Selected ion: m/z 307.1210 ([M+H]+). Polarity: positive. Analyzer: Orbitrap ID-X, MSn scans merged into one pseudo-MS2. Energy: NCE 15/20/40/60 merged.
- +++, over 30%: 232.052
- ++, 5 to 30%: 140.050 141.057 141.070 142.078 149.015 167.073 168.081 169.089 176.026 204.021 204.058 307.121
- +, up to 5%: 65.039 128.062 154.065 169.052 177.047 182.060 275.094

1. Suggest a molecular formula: C16H19ClN2O2
2. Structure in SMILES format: CCn1cc(-c2ccc(Cl)cc2)cc1C(=O)NCCOC
3. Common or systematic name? 4-(4-chlorophenyl)-1-ethyl-N-(2-methoxyethyl)-1H-pyrrole-2-carboxamide
